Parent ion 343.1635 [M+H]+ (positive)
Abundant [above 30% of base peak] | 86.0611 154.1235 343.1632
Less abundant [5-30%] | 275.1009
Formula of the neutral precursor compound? C17H21F3N2O2. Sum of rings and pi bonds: 7. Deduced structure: O=C(Nc1cccc(C(F)(F)F)c1)C1COCCN1C1CCCC1. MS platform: Bruker timsTOF Pro 2. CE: stepped 20/40/60 eV. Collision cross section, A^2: 181.9.
